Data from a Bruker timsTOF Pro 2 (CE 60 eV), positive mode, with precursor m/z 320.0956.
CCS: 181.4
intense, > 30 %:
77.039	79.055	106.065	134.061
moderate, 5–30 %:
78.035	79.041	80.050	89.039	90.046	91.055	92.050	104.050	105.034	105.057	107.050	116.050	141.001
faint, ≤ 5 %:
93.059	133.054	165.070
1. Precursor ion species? [M+H]+
2. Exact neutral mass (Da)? 319.0878
3. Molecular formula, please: C16H17NO4S
4. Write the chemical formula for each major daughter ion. 134.061 C8H8NO+; 106.065 C7H8N+; 90.046 C7H6+; 79.055 C6H7+; 77.039 C6H5+
5. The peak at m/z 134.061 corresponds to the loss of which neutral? C8H10O3S
6. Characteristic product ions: 91.055 = benzyl/tropylium; 77.039 = phenyl
7. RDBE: 9
8. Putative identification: 3-[(4-ethoxybenzenesulfonyl)methyl]benzamide
9. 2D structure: CCOc1ccc(S(=O)(=O)Cc2cccc(C(N)=O)c2)cc1
